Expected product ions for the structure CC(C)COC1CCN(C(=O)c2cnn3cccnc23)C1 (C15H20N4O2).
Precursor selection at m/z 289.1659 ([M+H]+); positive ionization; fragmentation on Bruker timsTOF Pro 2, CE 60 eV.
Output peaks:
146.036 <100>
118.041 <45>
91.030 <20>
CCS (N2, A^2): 168.3
